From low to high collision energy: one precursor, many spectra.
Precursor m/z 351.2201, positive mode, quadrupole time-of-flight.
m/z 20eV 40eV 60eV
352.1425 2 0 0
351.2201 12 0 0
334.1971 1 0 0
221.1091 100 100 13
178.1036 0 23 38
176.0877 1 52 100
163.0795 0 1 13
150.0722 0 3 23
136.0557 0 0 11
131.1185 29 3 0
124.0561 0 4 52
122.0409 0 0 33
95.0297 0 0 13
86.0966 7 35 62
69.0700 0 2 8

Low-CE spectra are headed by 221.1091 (C12H14FN2O+); high-CE spectra are headed by 176.0877 (C11H11FN+).
Question: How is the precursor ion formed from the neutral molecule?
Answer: [M+H]+
Question: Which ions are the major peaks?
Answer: 221.1091 C12H14FN2O+; 178.1036 C11H13FN+; 176.0877 C11H11FN+; 163.0795 C10H10FN+; 150.0722 C9H9FN+; 136.0557 C8H7FN+; 131.1185 C6H15N2O+; 124.0561 C7H7FN+
Question: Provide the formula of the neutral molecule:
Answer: C18H27FN4O2
Question: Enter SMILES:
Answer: CC(C)(C)C(NC(=O)NCC1CCN(c2ccc(F)cc2)C1)C(N)=O
